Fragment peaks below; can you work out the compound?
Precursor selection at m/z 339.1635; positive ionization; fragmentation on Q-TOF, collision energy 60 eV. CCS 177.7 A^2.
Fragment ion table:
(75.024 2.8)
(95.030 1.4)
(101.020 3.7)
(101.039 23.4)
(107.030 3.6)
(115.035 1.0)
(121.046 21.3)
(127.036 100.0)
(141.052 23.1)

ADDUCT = [M+H]+
NEUTRAL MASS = 338.1554
PRECURSOR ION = C16H21F2N4O2+
FRAGMENTS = 127.036 C7H5F2+
FORMULA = C16H20F2N4O2
RDBE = 8
GROUPS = urea, benzene ring, aryl fluoride
SMILES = N(C(=O)NCc1noc(C)n1)C(c1ccc(F)cc1F)C(C)(C)C
NAME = 1-[1-(2,4-difluorophenyl)-2,2-dimethylpropyl]-3-[(5-methyl-1,2,4-oxadiazol-3-yl)methyl]urea
